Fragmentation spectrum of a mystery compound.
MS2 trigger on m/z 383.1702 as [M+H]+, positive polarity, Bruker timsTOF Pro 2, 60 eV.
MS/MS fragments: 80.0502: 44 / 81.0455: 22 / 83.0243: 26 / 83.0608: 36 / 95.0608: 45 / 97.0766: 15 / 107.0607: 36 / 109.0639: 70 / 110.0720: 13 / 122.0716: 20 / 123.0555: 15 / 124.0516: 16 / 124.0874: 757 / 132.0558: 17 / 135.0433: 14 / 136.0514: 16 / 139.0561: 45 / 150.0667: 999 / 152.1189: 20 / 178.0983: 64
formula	C18H21F3N4O2
smiles	n1c(C2CCC2)cc(NC(=O)NC(c2ccc(OC)c(F)c2)C(F)F)n1C
name	3-(3-cyclobutyl-1-methyl-1H-pyrazol-5-yl)-1-[2,2-difluoro-1-(3-fluoro-4-methoxyphenyl)ethyl]urea
